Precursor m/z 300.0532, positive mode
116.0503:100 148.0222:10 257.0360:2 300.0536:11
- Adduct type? [M+H]+
- Computed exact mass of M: 299.0453
- Candidate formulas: C15H10ClN3O2 (-0.8 ppm), C11H8F3N5S (+2.2 ppm), C14H15Cl2NO2 (-6.9 ppm), C6H14F4N3O2PS (-7.1 ppm), C11H6ClN9 (+8.2 ppm); 53 CHNOPSFCl formulas within 10 ppm
- Empirical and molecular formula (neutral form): C11H8F3N5S
- Determine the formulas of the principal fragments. 148.0222 C8H6NS+, 116.0503 C8H6N+
- Which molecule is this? 2-({[1-(2,2,2-trifluoroethyl)-1H-1,2,3,4-tetrazol-5-yl]sulfanyl}methyl)benzonitrile
- What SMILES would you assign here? N#Cc1ccccc1CSc1nnnn1CC(F)(F)F
- Instrument: Bruker timsTOF Pro 2
- CE: 20 eV
- CCS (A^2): 155.7
